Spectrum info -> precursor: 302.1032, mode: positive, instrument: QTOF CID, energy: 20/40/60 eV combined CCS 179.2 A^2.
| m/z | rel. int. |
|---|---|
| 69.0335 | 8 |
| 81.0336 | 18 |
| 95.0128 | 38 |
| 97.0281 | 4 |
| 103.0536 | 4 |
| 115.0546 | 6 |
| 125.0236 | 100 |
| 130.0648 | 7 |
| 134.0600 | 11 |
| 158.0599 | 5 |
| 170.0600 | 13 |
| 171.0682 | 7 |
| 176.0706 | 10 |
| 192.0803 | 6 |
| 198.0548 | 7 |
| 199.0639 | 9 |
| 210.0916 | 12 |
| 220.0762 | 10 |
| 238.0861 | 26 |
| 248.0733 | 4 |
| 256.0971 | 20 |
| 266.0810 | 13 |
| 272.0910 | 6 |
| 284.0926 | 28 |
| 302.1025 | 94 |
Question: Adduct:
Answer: [M+H]+
Question: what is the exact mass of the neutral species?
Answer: 301.0950
Question: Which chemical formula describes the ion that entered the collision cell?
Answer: C16H16NO5+
Question: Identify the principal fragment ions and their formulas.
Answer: 284.0926 C16H14NO4+; 256.0971 C15H14NO3+; 238.0861 C15H12NO2+; 125.0236 C6H5O3+; 95.0128 C5H3O2+
Question: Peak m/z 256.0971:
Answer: C15H14NO3+
Question: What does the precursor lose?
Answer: H2O (water) to 284.0926; CH2O2 (formic acid (or H2O + CO)) to 256.0971
Question: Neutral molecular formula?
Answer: C16H15NO5
Question: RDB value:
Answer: 10
Question: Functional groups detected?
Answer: carboxylic acid; amide; alcohol; benzene ring; furan
Question: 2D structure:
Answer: O=C(Nc1ccc(C2CC2C(=O)O)cc1)c1coc(CO)c1
